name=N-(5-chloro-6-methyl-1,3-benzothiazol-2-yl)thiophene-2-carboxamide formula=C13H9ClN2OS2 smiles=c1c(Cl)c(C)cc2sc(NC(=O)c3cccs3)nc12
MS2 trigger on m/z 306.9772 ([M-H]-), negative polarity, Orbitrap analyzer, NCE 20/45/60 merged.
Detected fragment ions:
strong (>30%): 306.977 [C13H8ClN2OS2-] 82.996 [C4H3S-]
medium (5-30%): 102.956 214.926 57.975 195.986
weak (<5%): 199.032 260.933
